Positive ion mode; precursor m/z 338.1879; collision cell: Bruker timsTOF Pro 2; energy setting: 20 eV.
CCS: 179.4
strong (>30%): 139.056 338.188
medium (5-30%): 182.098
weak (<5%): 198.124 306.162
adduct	[M+H]+
neutral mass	337.1802
candidate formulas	C17H24FN3O3 (+1.3 ppm), C15H29FNO4P (-3.6 ppm), C17H27N3O2S (-5.3 ppm), C15H24ClN7 (+7.3 ppm), C14H28FN3O3S (-8.7 ppm); 28 CHNOPSFCl formulas within 10 ppm
formula	C17H24FN3O3
fragments	182.098 C10H13FNO+; 139.056 C8H8FO+
groups	amide, methoxy, tertiary amine, benzene ring, piperidine, aryl fluoride
smiles	COc1ccc(CN(C)CC(=O)N2CCC(C(N)=O)CC2)cc1F
